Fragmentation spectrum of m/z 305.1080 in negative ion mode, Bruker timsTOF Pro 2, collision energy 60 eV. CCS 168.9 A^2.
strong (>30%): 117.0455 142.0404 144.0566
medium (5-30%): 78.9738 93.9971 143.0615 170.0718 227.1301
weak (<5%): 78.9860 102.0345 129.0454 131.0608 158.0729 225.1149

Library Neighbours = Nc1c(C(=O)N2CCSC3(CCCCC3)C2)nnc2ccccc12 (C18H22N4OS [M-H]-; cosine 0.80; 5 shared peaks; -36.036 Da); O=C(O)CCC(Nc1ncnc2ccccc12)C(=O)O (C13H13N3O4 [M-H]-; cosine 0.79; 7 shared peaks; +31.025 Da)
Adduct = [M-H]-
Neutral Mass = 306.1150
Candidate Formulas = C14H18N4O2S (+0.8 ppm), C13H23ClN2O2S (-5.2 ppm), C10H18N4O7 (-7.4 ppm); 42 CHNOPSFCl formulas within 10 ppm
Formula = C14H18N4O2S
Smiles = CS(=O)(=O)N1CCCC(Nc2ncnc3ccccc23)C1
Name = N-(1-methanesulfonylpiperidin-3-yl)quinazolin-4-amine
